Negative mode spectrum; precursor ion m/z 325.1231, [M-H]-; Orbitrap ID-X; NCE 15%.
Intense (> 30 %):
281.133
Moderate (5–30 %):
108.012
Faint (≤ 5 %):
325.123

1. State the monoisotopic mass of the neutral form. 326.1300
2. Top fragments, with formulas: 281.133 C14H21N2O2S-, 108.012 C2H6NO2S-
3. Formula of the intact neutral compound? C15H22N2O4S
4. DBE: 6
5. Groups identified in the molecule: carboxylic acid; tertiary amine; sulfonamide; benzene ring; pyrrolidine
6. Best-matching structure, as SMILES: CCNS(=O)(=O)C1CCN(C(C(=O)O)c2ccccc2C)C1
